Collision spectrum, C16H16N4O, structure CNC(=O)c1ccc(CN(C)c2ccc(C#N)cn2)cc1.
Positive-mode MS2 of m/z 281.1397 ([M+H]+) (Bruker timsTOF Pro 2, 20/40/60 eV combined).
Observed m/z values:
- strong (over 30%): 120.0818 / 148.0769
- medium (5 to 30%): 90.0474 / 91.0551 / 250.0985 / 281.1401
- weak (up to 5%): 77.0399 / 89.0395 / 105.0563 / 107.0501 / 118.0422 / 119.0738 / 146.0720
CCS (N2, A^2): 173.9
